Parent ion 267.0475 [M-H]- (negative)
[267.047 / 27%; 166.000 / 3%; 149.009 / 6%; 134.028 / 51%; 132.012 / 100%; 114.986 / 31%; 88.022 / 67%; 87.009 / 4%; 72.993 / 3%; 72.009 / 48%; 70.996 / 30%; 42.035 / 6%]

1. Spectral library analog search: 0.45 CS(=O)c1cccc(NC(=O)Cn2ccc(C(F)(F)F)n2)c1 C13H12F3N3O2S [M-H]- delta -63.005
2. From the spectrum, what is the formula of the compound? C8H16N2O4S2
3. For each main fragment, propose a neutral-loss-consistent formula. 134.028 C4H8NO2S-; 132.012 C4H6NO2S-; 114.986 C4H3O2S-; 88.022 C3H6NS-; 72.009 C2H2NO2-
4. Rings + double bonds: 2
5. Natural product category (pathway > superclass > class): Amino acids and Peptides / Small peptides
6. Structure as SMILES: NC(CCSSCCC(N)C(=O)O)C(=O)O
7. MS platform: Orbitrap ID-X, MSn scans merged into one pseudo-MS2
8. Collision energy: merged NCE 15/20/40/60
